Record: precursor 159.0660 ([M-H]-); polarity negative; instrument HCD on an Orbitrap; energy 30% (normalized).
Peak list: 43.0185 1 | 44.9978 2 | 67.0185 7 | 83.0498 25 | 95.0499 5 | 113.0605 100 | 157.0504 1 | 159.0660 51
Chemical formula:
C7H12O4
Structure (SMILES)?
O=C(O)C(O)C1CCOCC1
Name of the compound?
2-hydroxy-2-(oxan-4-yl)acetic acid
